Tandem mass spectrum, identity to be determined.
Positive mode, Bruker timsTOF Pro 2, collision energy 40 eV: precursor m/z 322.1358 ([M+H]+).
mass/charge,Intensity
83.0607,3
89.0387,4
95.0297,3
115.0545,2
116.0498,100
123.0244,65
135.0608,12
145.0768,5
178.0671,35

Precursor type [M+H]+; M(neutral) = 322.1358 - 1.0073 = 321.1285 Da.
At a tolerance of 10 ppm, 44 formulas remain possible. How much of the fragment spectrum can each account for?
C16H17F2N3O2 -1.1 ppm, 100%
C19H16FN3O +2.4 ppm, 100%
C12H13F2N9 +7.2 ppm, 100%
C19H16FN3O and C12H13F2N9 tie on the fragments. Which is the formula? C19H16FN3O (+2.4 ppm, RDBE 13).
Candidate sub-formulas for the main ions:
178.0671 C10H9FNO+, loss of C9H8N2
116.0498 C8H6N+, loss of C11H11FN2O
95.0297 C6H4F+, loss of C13H13N3O
89.0387 C7H5+, loss of C12H12FN3O
Putative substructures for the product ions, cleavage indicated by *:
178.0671 *Cc1coc(-c2ccc(F)cc2)n1
116.0498 *Cc1ccc(C#N)cc1
95.0297 *c1ccc(F)cc1
89.0387 *Cc1ccc(*)cc1
Solution: 4-[({2-[2-(4-fluorophenyl)-1,3-oxazol-4-yl]ethyl}amino)methyl]benzonitrile (C19H16FN3O), SMILES N#Cc1ccc(CNCCc2coc(-c3ccc(F)cc3)n2)cc1.
